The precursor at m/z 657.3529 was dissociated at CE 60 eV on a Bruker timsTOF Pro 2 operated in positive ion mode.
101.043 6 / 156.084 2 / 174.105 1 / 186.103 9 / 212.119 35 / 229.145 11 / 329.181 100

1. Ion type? [2M+H]+
2. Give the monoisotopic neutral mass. 328.1722
3. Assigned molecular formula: C18H24N4S
4. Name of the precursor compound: 3-benzyl-N-(thian-4-yl)-5H,6H,7H,8H-[1,2,4]triazolo[4,3-a]pyridin-6-amine
5. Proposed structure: c1ccc(Cc2nnc3n2CC(NC2CCSCC2)CC3)cc1
